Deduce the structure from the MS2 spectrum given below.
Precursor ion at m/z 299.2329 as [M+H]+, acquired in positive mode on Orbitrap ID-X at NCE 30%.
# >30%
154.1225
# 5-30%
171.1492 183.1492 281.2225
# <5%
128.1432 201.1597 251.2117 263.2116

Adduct [M+H]+ -> M = 299.2329 - 1.0073 = 298.2256 Da
Which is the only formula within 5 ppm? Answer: C16H30N2O3 (-0.1 ppm, RDBE 3).
MS2 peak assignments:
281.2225 C16H29N2O2+, loss of water (H2O)
263.2116 C16H27N2O+, loss of two waters (H4O2)
183.1492 C10H19N2O+, loss of C6H12O2
171.1492 C9H19N2O+, loss of C7H12O2
154.1225 C9H16NO+, loss of C7H15NO2
Parts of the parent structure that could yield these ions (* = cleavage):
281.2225 *C1(CCNC(=O)N2CCCC(C)(C)CC2)CCOCC1
183.1492 *CNC(=O)N1CCCC(C)(C)CC1
171.1492 *NC(=O)N1CCCC(C)(C)CC1
154.1225 *C(=O)N1CCCC(C)(C)CC1
ID: CC1(C)CCCN(C(=O)NCCC2(O)CCOCC2)CC1  FORMULA: C16H30N2O3
